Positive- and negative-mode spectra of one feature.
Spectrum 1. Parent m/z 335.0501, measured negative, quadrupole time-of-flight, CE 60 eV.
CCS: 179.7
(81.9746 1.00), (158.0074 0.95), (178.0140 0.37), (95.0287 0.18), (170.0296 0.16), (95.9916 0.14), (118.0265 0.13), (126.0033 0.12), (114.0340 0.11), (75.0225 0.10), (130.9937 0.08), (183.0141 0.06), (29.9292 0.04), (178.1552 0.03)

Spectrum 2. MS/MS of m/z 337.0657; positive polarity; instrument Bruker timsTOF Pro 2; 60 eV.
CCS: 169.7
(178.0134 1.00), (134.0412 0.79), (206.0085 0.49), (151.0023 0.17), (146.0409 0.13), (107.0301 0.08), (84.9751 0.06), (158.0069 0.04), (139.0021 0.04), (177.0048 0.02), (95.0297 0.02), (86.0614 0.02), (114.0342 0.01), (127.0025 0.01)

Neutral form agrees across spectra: 336.0574 from 335.0501 as [M-H]-; 336.0584 from 337.0657 as [M+H]+.
Provide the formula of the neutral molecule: C15H13FN2O4S. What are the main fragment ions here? from the [M+H]+ precursor, 206.0085 C10H5FNOS+, 139.0021 C6H3O4+. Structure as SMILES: O=C(O)C1CN(C(=O)c2csc(-c3ccccc3F)n2)CCO1.
